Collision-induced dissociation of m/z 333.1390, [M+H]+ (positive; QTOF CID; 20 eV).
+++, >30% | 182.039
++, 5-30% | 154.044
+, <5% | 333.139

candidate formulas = C16H20N4O2S (+3.1 ppm), C19H22FO2P (-7.3 ppm), C10H25N2O8P (-9.4 ppm); 64 CHNOPSFCl formulas within 10 ppm
formula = C16H20N4O2S
fragments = 182.039 C7H8N3OS+, 154.044 C6H8N3S+
rdbe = 9
smiles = COc1ccccc1CCNC(=O)CSc1nc(C)cc(N)n1
name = 2-[(4-amino-6-methylpyrimidin-2-yl)sulfanyl]-N-[2-(2-methoxyphenyl)ethyl]acetamide
